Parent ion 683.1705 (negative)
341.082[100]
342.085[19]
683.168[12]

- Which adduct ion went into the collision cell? [2M-H]-
- Top-ranked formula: C14H18N2O6S
- Ion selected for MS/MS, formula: C28H35N4O12S2-
- Count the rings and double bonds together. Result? 7
- Instrument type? Bruker timsTOF Pro 2
- CE: 20 eV
- CCS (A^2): 238.2
